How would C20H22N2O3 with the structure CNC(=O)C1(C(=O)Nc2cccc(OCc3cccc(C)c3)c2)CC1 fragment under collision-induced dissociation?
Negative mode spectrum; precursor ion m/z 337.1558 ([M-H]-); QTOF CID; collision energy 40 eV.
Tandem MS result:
(107.0379, 0.59) C6H5NO-
(134.0245, 1.00) C7H4NO2-
(147.0318, 0.03) C8H5NO2-
(160.0761, 0.07) C10H10NO-
(174.0556, 0.12) C10H8NO2-
(188.0711, 0.03) C11H10NO2-
(189.0433, 0.04) C10H7NO3-
(212.1072, 0.08) C14H14NO-
(231.0779, 0.19) C12H11N2O3-
(232.0859, 0.24) C12H12N2O3-
CCS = 191.6
